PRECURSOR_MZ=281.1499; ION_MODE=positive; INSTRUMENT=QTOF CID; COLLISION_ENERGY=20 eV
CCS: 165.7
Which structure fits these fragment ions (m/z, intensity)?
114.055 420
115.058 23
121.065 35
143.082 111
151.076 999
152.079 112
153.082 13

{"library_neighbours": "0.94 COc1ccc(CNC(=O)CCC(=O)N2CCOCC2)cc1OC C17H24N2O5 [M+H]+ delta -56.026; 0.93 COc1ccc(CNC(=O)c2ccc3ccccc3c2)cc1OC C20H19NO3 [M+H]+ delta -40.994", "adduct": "[M+H]+", "neutral_mass": "280.1423", "formula": "C14H20N2O4", "fragments": "151.076 C9H11O2+, 143.082 C6H11N2O2+, 121.065 C8H9O+, 114.055 C5H8NO2+", "rdbe": "6", "smiles": "COc1ccc(CNC(=O)N2CCOCC2)c(OC)c1"}
